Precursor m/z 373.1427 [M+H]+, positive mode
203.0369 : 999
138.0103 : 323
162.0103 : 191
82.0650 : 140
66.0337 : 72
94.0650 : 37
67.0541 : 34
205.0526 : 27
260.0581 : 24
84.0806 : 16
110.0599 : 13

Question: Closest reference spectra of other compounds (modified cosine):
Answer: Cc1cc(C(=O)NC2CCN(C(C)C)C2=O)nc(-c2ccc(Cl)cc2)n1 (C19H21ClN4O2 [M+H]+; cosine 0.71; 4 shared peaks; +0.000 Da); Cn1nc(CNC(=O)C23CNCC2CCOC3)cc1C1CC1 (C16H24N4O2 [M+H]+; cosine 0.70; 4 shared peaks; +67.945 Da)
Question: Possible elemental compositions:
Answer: C19H21ClN4O2 (+0.3 ppm), C9H19ClF2N10O2 (+1.4 ppm), C25H21FS (+1.7 ppm), C15H14F2N10 (-4.5 ppm); 56 CHNOPSFCl formulas within 5 ppm
Question: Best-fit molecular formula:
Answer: C19H21ClN4O2
Question: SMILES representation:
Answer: n1c(C(=O)N2CCC(C(=O)NC)CC2)cc(C)nc1-c1ccc(Cl)cc1
Question: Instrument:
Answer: Orbitrap ID-X
Question: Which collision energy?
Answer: NCE 60
